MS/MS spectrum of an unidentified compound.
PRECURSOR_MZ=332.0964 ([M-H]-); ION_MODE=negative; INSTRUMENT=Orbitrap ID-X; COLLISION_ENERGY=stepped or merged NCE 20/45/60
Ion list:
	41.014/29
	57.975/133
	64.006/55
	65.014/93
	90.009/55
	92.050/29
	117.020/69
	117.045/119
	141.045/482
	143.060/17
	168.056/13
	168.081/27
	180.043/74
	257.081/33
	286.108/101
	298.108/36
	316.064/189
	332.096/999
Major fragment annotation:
316.064 C17H10N5S-; 286.108 C17H12N5-
Proposed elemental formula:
C18H15N5S
Resolved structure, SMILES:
c1nn(-c2ccccc2)c2nc(SC)nc(Nc3ccccc3)c12
